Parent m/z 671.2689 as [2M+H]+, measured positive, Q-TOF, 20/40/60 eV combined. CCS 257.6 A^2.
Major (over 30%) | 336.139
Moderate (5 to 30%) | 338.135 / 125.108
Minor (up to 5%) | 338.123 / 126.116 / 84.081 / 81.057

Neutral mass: 335.1304. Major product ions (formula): 126.116 C7H14N2+, 125.108 C7H13N2+. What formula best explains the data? C16H21N3O3S. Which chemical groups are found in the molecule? lactam; tertiary amine; sulfonamide; benzene ring; piperazine; pyrrolidine. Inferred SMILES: O=C1NCCc2ccc(S(=O)(=O)N3CCN4CCCC4C3)cc21.
